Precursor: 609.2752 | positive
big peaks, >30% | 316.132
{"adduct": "[2M+Na]+", "formula": "C16H20FNO3", "precursor_ion": "C32H40F2N2NaO6+", "instrument": "Bruker timsTOF Pro 2", "collision_energy": "40 eV", "ccs": "238.0"}
